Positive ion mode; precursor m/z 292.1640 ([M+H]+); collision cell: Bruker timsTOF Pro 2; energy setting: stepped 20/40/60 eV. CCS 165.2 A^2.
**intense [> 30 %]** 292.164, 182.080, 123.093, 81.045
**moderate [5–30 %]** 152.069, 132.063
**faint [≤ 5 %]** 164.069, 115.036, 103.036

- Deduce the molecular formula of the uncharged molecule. C13H20F3N3O
- What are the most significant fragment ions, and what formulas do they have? 182.080 C7H11F3NO+, 152.069 C6H9F3N+, 132.063 C6H8F2N+
- Neutral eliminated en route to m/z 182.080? C6H10N2
- Identify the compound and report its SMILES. CC(C)n1ccnc1CN1CCC(O)(C(F)(F)F)CC1
